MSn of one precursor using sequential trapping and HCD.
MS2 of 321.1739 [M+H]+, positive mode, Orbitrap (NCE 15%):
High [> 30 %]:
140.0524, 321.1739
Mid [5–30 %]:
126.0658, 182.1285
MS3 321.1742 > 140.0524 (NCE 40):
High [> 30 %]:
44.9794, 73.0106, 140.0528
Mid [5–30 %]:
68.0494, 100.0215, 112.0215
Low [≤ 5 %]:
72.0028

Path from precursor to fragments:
C16H25N4OS+ -(C9H15N3O)-> C7H10NS+
formula: C16H24N4OS
smiles: n1c(C)csc1C(C)(C)NC(=O)c1cc(C)n(C(C)(C)C)n1
name: 1-tert-butyl-5-methyl-N-[2-(4-methyl-1,3-thiazol-2-yl)propan-2-yl]-1H-pyrazole-3-carboxamide
